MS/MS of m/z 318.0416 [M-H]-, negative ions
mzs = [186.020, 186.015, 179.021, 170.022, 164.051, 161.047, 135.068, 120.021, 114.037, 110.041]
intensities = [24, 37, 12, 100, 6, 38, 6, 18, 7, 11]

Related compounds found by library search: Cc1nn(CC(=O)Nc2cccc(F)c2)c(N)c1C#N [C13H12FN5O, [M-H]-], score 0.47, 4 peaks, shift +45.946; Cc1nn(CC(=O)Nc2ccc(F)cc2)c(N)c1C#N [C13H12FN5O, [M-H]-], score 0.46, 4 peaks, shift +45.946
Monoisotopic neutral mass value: 319.0490
Deduce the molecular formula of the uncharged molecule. C13H12F3NO3S
SMILES: N#Cc1ccc(S(=O)(=O)CC2CCCO2)cc1C(F)(F)F
Instrument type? Bruker timsTOF Pro 2
CE: 40 eV
Collision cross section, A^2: 170.9
